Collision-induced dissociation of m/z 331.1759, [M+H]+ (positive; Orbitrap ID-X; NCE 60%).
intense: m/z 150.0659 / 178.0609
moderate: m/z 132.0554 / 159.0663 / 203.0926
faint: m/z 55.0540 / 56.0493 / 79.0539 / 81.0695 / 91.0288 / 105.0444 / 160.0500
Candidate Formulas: C9H26N6O5S (+0.3 ppm), C17H22N4O3 (-1.7 ppm), C10H19FN10O2 (+3.0 ppm); 22 CHNOPSFCl formulas within 5 ppm
Formula: C17H22N4O3
Name: 11-{3-methyl-3H-imidazo[4,5-b]pyridine-7-carbonyl}-3,8-dioxa-11-azaspiro[5.6]dodecane
Smiles: Cn1cnc2c(C(=O)N3CCOCC4(CCOCC4)C3)ccnc21
